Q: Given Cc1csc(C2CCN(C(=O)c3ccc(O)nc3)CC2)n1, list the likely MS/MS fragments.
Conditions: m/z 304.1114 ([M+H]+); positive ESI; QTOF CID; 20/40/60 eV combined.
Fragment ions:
+++ (above 30% of base peak): 122.0245 [C6H4NO2+] 183.0959 [C9H15N2S+] 304.1120 [C15H18N3O2S+]. ++ (5-30%): 94.0297 [C5H4NO+] 166.0691 [C9H12NS+]. + (below 5%): 181.0800 [C9H13N2S+] 100.0225 [C4H6NS+].
